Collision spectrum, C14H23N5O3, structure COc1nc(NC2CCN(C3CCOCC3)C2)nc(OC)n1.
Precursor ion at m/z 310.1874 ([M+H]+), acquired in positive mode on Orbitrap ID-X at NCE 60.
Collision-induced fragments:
43.018|21 C2H3O+
55.054|53 C4H7+
67.054|41 C5H7+
70.065|100 C4H8N+
82.065|81 C5H8N+
110.096|34 C7H12N+
157.072|34 C5H9N4O2+
181.072|22 C7H9N4O2+
